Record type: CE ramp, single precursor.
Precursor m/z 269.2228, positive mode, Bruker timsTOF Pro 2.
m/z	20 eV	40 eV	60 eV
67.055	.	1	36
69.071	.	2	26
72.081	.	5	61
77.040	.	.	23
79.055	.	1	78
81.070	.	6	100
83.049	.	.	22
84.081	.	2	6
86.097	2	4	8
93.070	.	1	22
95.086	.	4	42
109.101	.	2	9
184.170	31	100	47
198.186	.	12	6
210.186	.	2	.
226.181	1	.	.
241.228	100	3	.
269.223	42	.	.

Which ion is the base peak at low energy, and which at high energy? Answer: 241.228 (C14H29N2O+) and 81.070 (C6H9+), respectively.
{"adduct": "[M+H]+", "fragments": "241.228 C14H29N2O+; 198.186 C12H24NO+; 184.170 C11H22NO+; 95.086 C7H11+; 93.070 C7H9+; 83.049 C5H7O+; 81.070 C6H9+; 79.055 C6H7+", "formula": "C15H28N2O2", "smiles": "CC1C(=O)N(C)CCN1CCCCC1CCOCC1"}
